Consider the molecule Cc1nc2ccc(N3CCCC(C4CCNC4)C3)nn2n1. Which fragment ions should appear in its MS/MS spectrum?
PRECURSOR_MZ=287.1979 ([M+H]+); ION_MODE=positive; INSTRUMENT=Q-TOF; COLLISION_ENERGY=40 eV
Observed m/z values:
287.1986 54 C15H23N6+
258.1722 16 C14H20N5+
216.1248 8 C11H14N5+
202.1091 10 C10H12N5+
188.0939 7 C9H10N5+
176.0936 35 C8H10N5+
162.0779 100 C7H8N5+
150.0783 17 C6H8N5+
138.1281 21 C9H16N+
135.0674 16 C6H7N4+
110.0971 7 C7H12N+
109.1021 8 C8H13+
